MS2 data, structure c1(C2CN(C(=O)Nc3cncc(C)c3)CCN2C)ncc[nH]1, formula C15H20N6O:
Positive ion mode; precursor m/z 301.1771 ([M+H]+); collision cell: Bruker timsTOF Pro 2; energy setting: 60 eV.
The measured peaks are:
major [> 30 %] at m/z 135.056 [C7H7N2O+].
moderate [5–30 %] at m/z 99.092 [C5H11N2+] / 84.069 [C4H8N2+] / 107.061 [C6H7N2+] / 119.025 [C6H3N2O+] / 80.050 [C5H6N+] / 97.077 [C5H9N2+].
minor [≤ 5 %] at m/z 92.050 [C6H6N+] / 83.061 [C4H7N2+] / 134.048 / 70.066 [C4H8N+].
Collision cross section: 171.4
